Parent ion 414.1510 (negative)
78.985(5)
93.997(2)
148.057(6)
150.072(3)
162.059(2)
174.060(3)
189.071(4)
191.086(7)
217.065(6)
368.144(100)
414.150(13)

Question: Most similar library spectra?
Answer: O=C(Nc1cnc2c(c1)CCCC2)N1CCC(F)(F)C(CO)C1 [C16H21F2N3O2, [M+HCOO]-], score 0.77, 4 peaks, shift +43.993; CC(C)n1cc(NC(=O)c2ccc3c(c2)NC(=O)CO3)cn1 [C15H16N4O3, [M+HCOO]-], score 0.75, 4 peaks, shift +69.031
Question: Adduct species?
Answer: [M+HCOO]-
Question: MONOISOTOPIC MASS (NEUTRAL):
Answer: 369.1522
Question: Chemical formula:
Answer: C17H24FN3O3S
Question: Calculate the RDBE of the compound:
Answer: 7
Question: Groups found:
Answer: sulfonamide; urea; benzene ring; piperidine; aryl fluoride
Question: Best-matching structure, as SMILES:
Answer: CS(=O)(=O)N1CCC(CNC(=O)N2CCc3cc(F)ccc3C2)CC1
Question: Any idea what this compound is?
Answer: 6-fluoro-N-[(1-methanesulfonylpiperidin-4-yl)methyl]-1,2,3,4-tetrahydroisoquinoline-2-carboxamide
Question: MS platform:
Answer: Bruker timsTOF Pro 2
Question: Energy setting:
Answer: 20/40/60 eV combined
Question: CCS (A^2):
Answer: 207.9
